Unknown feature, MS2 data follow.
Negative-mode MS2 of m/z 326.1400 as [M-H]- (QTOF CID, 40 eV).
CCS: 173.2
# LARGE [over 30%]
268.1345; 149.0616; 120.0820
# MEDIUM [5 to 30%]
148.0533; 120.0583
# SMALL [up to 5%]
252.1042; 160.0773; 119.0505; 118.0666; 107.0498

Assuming [M-H]-, what neutral mass results? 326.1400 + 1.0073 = 327.1473 Da.
Accurate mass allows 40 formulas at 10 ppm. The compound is C19H21NO4 (+0.7 ppm, 10 rings plus double bonds).
Key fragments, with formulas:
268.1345 C17H18NO2-, loss of C2H2O2
252.1042 C16H14NO2-, loss of C3H6O2
160.0773 C10H10NO-, loss of C9H10O3
149.0616 C9H9O2-, loss of C10H11NO2
148.0533 C9H8O2-, loss of C10H12NO2
120.0820 C8H10N-, loss of C11H10O4
120.0583 C8H8O-, loss of C11H12NO3
Portions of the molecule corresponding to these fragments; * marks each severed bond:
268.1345 *Oc1c(C)cc(C(=O)N(C)c2ccc(C)cc2)cc1C
160.0773 *c1c(C)cc(C(=O)N(*)C)cc1C
149.0616 *Oc1c(C)cc(C(*)=O)cc1C
148.0533 *Oc1c(C)cc(C(*)=O)cc1C
In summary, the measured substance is Cc1ccc(N(C)C(=O)c2cc(C)c(OCC(=O)O)c(C)c2)cc1, of composition C19H21NO4.
